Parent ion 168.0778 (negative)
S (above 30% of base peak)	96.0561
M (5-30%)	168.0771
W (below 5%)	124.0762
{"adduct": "[M-H]-", "formula": "C7H11N3O2", "smiles": "Cc1nc(C)n(CCC(=O)O)n1", "instrument": "Orbitrap ID-X", "collision_energy": "NCE 15"}
